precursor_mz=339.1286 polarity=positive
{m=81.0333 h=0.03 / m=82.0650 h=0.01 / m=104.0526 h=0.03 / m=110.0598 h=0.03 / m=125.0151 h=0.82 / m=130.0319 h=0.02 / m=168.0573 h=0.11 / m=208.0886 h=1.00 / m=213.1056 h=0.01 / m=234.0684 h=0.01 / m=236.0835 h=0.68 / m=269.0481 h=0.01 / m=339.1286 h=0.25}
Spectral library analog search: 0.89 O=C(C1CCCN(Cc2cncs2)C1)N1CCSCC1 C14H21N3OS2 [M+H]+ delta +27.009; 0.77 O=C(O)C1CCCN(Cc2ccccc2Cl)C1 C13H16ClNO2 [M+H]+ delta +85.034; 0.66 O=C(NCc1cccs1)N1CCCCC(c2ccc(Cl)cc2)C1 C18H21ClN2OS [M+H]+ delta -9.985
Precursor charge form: [M+H]+
Molecule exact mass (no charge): 338.1220
What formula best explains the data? C17H23ClN2OS
Can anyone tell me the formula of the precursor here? C17H24ClN2OS+
What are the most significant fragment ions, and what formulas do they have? 236.0835 C13H15ClNO+; 208.0886 C12H15ClN+; 168.0573 C9H11ClN+; 125.0151 C7H6Cl+
Diagnostic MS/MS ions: 125.0151 = chlorobenzyl
Calc. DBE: 7
Annotation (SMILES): O=C(C1CCCN(Cc2ccccc2Cl)C1)N1CCSCC1
Proper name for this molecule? 4-{1-[(2-chlorophenyl)methyl]piperidine-3-carbonyl}thiomorpholine
Instrument: Orbitrap ID-X
Which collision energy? NCE 45%
